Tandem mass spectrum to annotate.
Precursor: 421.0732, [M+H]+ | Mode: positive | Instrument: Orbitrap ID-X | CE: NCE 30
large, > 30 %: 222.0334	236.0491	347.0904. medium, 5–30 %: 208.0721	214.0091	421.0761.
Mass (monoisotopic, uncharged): 420.0659. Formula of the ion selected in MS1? C18H18ClN4O4S+. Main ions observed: 236.0491 C10H10N3O2S+, 222.0334 C9H8N3O2S+, 214.0091 C9H9ClNOS+. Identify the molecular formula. C18H17ClN4O4S. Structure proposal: c1(Cl)ccc(OC)c(NC(=O)CSc2ccnc3c2c(=O)n(C)c(=O)n3C)c1.
